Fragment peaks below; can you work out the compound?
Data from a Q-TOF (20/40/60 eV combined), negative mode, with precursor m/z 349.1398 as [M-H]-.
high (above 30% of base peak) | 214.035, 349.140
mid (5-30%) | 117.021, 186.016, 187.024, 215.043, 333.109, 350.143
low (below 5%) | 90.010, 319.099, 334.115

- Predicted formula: C16H17F3N6
- Suggested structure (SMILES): CN(C)c1cccc(CN(C)c2nc(C(F)(F)F)nc3[nH]cnc23)c1
- What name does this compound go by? N-{[3-(dimethylamino)phenyl]methyl}-N-methyl-2-(trifluoromethyl)-9H-purin-6-amine
